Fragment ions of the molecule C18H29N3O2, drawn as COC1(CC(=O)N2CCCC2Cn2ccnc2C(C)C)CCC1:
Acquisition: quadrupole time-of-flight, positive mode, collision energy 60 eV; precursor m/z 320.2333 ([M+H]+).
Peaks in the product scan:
84.0811|999 (C5H10N+),85.0650|819 (C5H9O+),126.0917|729 (C7H12NO+),82.0655|35 (C5H8N+)
Ion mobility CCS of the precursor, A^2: 174.9
